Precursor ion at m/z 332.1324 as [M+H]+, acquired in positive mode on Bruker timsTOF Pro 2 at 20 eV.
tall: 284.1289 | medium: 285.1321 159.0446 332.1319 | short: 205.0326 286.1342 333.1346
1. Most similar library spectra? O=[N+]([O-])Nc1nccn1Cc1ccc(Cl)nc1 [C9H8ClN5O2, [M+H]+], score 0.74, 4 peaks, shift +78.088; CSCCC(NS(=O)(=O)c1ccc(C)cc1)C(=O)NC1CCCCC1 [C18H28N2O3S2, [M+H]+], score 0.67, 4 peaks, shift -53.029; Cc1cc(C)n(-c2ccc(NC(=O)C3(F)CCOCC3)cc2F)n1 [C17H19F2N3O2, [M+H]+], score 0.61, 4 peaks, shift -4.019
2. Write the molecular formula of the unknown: C18H21NO3S
3. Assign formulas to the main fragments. 284.1289 C17H18NO3+; 205.0326 C11H9O2S+; 159.0446 C10H7O2+
4. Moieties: amide; thioether; benzene ring; morpholine; furan
5. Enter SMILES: CSCc1c(C(=O)N2CCOC3CCCC32)oc2ccccc12
